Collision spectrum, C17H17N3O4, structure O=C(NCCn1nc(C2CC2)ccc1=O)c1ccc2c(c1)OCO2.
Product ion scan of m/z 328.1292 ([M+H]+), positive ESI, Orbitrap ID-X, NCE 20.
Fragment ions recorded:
M/Z|relative abundance|assignment
149.023|100|C8H5O3+
162.103|4|C9H12N3+
163.087|28|C9H11N2O+
192.066|97|C10H10NO3+
328.129|43|C17H18N3O4+
